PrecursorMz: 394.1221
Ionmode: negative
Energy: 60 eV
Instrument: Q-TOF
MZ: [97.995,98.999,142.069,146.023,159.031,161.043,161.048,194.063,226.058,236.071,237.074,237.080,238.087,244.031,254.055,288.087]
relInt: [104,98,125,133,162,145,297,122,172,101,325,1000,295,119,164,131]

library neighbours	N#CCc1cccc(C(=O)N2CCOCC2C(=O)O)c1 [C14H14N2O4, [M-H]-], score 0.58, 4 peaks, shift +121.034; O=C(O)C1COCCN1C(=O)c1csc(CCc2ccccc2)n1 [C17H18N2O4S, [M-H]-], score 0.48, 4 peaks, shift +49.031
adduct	[M-H]-
candidate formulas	C12H27ClFN3O6S (+0.2 ppm), C21H21N3O3S (-2.5 ppm), C21H18F5NO (-3.7 ppm), C11H25NO14 (+4.7 ppm); 145 CHNOPSFCl formulas within 10 ppm
formula	C21H21N3O3S
fragments	238.087 C15H12NO2-; 237.080 C15H11NO2-; 97.995 C3H2N2S-
smiles	COc1cc2c(cc1OC)C(c1ccccc1)N(C(=O)Nc1nccs1)CC2
